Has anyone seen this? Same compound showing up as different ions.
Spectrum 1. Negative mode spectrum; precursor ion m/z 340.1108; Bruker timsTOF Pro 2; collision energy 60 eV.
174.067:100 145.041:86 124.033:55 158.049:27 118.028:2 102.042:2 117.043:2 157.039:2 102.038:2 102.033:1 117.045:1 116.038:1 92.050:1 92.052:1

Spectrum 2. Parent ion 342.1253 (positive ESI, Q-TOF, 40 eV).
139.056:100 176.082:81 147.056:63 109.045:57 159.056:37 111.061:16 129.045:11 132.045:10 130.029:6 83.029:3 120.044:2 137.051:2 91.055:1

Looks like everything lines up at 341.1181 from 340.1108 as [M-H]-, 341.1180 from 342.1253 as [M+H]+ neutral.
Question: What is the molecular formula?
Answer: C18H16FN3O3
Question: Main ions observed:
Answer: from the [M+H]+ precursor, 176.082 C9H10N3O+, 159.056 C9H7N2O+, 147.056 C8H7N2O+, 139.056 C8H8FO+, 109.045 C7H6F+
Question: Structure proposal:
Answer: COc1ccc(F)cc1CC(=O)NCc1nc2ccccc2c(=O)[nH]1
